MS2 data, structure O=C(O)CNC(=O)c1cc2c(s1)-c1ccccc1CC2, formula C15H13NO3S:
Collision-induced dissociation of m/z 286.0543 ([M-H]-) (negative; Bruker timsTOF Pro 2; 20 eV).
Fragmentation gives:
185.043/1.000 = C12H9S-
199.058/0.218
215.053/0.060 = C13H11OS-
225.038/0.085 = C14H9OS-
242.065/0.031 = C14H12NOS-
286.054/0.130 = C15H12NO3S-
Ion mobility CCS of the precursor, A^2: 175.7
